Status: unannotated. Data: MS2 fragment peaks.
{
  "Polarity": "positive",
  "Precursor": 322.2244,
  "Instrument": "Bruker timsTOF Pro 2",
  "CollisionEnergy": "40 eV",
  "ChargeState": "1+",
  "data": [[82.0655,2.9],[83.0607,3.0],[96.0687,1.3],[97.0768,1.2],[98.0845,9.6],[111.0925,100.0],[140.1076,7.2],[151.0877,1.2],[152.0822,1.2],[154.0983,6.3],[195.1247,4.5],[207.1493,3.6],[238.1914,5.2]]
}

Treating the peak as [M+H]+ leaves a neutral of 322.2244 - 1.0073 = 321.2171 Da.
The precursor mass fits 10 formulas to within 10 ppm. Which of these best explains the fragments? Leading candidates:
C13H28FN5O3 -1.5 ppm, 93%
C16H27N5O2 +2.0 ppm, 100%
C11H28ClN9 +4.7 ppm, 92%
C14H26F3N5 +9.6 ppm, 97%
C14H26F3N5 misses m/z 151.0877; C16H27N5O2 gets it as C8H11N2O+.
Fragments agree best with C16H27N5O2, which has 6 rings plus double bonds and a +2.0 ppm error.
Breaking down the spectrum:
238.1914 C13H24N3O+, loss of C3H4N2O
154.0983 C7H12N3O+, loss of C9H16N2O
140.1076 C8H14NO+, loss of C8H14N4O
111.0925 C6H11N2+, loss of C10H17N3O2
98.0845 C5H10N2+, loss of C11H18N3O2
The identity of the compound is Cc1noc(C2CN(CC3CCCCN(C)C3=O)CCN2C)n1, formula C16H27N5O2.
